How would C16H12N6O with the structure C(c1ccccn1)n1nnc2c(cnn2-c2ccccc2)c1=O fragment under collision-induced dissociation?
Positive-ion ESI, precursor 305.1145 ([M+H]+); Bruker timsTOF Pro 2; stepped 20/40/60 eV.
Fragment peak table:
-----
Mz: 77.0391, abundance: 12, ann: C6H5+;
Mz: 92.0499, abundance: 25, ann: C6H6N+;
Mz: 116.0499, abundance: 12;
Mz: 171.0556, abundance: 100;
Mz: 205.0766, abundance: 12;
Mz: 207.0915, abundance: 20;
Mz: 234.1028, abundance: 20;
Mz: 305.1151, abundance: 19, ann: C16H13N6O+
-----
CCS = 172.0
